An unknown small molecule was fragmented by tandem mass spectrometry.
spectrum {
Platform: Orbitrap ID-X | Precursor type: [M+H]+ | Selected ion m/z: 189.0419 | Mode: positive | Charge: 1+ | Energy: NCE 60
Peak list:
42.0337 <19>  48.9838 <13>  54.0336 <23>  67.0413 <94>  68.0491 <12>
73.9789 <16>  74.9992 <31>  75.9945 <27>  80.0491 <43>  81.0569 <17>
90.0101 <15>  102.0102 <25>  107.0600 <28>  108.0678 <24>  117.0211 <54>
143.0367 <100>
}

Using [M+H]+, the arithmetic 189.0419 - 1.0073 gives 188.0346 Da for M.
Elemental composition C7H9ClN2O2 (-3.4 ppm, RDBE 4), picked from 3 formulas within 5 ppm.
Interpretation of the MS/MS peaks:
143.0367 C6H8ClN2+, loss of formic acid (or H2O + CO) (CH2O2)
117.0211 C4H6ClN2+, loss of C3H4O2
108.0678 C6H8N2+, loss of CH2ClO2
107.0600 C6H7N2+, loss of CH3ClO2
Spectrum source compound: Cc1nn(C(C)C(=O)O)cc1Cl, C7H9ClN2O2.
